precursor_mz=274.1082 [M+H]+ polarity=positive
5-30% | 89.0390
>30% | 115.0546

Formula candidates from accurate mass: C8H12F5N5 (-1.3 ppm), C15H15NO4 (+3.0 ppm), C8H12FN7O3 (+8.6 ppm); 24 CHNOPSFCl formulas within 10 ppm
Composition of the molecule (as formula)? C15H15NO4
Name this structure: 4-{[3-(furan-3-yl)phenyl]formamido}butanoic acid
Write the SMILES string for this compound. O=C(O)CCCNC(=O)c1cccc(-c2ccoc2)c1
Instrument: Bruker timsTOF Pro 2
Collision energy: 60 eV
Collision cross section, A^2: 165.8
